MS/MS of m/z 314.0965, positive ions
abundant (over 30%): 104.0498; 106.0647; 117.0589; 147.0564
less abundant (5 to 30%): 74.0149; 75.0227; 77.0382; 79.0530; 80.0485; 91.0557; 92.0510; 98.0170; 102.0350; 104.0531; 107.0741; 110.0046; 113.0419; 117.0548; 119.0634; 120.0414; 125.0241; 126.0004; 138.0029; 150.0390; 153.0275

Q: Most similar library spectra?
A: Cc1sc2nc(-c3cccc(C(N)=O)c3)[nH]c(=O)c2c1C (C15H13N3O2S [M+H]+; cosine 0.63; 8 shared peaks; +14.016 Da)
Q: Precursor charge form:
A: [M+H]+
Q: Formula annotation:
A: C16H15N3O2S
Q: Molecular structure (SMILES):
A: CC(C)c1csc2nc(-c3cccc(C(N)=O)c3)[nH]c(=O)c12
Q: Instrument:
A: Bruker timsTOF Pro 2
Q: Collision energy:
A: 60 eV
Q: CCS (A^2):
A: 176.5
